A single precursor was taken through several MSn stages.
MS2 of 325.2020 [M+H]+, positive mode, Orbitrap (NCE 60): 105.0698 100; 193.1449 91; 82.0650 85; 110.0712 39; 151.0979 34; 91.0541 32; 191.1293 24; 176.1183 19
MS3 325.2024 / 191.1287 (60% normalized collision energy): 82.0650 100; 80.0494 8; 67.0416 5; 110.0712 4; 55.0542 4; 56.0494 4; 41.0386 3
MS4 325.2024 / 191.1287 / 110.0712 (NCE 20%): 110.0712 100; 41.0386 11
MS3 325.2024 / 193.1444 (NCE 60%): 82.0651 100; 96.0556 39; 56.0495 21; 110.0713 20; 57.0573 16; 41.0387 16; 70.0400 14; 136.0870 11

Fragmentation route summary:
C19H25N4O+, minus C9H10O gives C10H15N4+, minus C5H7N gives C5H8N3+
C19H25N4O+, minus C9H8O gives C10H17N4+
Identify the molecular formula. C19H24N4O. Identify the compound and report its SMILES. O=C(CCc1ccccc1)N1CCC(c2nncn2C2CC2)CC1.
